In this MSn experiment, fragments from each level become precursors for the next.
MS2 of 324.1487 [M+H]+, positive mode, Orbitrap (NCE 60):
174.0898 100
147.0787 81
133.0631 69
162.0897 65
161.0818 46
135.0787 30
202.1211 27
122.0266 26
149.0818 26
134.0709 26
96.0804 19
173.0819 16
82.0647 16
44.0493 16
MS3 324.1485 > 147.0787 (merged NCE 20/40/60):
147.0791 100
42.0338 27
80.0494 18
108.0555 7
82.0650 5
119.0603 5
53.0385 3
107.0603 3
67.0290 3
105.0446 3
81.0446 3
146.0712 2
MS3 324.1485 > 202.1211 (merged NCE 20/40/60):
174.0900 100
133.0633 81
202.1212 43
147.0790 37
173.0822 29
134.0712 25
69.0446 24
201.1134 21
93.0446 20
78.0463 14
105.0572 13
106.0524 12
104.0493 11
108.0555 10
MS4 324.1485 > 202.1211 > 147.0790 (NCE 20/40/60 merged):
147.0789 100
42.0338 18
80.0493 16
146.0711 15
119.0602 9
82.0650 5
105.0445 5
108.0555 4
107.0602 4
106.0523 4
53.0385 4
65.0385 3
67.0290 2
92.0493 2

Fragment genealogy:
C14H22N5O2S+ -(C3H8NO2S)-> C11H14N4+ -(C3H5N)-> C8H9N3+
- What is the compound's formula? C14H21N5O2S
- SMILES: Cc1cc(N2CCCC(N(C)S(C)(=O)=O)C2)n2nccc2n1
- Compound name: N-methyl-N-(1-{5-methylpyrazolo[1,5-a]pyrimidin-7-yl}piperidin-3-yl)methanesulfonamide
